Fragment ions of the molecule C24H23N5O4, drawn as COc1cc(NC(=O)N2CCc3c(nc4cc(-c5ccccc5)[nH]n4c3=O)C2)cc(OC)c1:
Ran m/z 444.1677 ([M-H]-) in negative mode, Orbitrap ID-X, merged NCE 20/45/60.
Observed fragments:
<peaks>
mz: 142.0059 ab: 436
mz: 208.0758 ab: 314
mz: 236.0826 ab: 43 ion: C14H10N3O-
mz: 237.1026 ab: 65 ion: C15H13N2O-
mz: 265.1091 ab: 999 ion: C15H13N4O-
mz: 444.1701 ab: 226
</peaks>
